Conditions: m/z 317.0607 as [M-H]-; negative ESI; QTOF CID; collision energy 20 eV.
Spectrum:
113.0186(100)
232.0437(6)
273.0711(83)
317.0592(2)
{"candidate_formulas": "C15H14N2O4S (+1.7 ppm), C11H21F2O2PS2 (-2.8 ppm), C9H16F2N2O6S (-5.5 ppm); 77 CHNOPSFCl formulas within 10 ppm", "formula": "C15H14N2O4S", "fragments": "273.0711 C14H13N2O2S-, 113.0186 C4H5N2S-", "groups": "carboxylic acid; amide; benzene ring; thiazole", "smiles": "O=C(O)c1csc(CNC(=O)C2CCOc3ccccc32)n1"}
